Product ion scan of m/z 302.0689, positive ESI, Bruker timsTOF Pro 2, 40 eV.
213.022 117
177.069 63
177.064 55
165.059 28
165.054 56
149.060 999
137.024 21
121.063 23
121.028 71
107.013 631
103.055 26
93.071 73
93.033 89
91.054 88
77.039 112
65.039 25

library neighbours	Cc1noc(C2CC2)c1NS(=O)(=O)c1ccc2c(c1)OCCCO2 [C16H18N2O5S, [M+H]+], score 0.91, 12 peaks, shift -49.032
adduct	[M+H]+
neutral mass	301.0620
formula	C12H15NO6S
fragments	213.022 C9H9O4S+, 149.060 C9H9O2+, 121.028 C7H5O2+, 107.013 C6H3O2+, 93.071 C7H9+, 93.033 C6H5O+, 91.054 C7H7+, 77.039 C6H5+
smiles	O=C(O)CCNS(=O)(=O)c1ccc2c(c1)OCCCO2
